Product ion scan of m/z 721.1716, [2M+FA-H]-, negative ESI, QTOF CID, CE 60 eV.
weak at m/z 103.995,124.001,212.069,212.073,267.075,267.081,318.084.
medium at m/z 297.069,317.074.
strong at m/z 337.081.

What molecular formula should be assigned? C16H13F3N2O3
Assign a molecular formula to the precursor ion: C33H27F6N4O8-
Annotate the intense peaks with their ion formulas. 337.081 C16H12F3N2O3-; 103.995 C3F2NO-
Unsaturation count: 10
Assigned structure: NC(=O)c1ccc(Oc2ccc(C(=O)NCC(F)(F)F)cc2)cc1
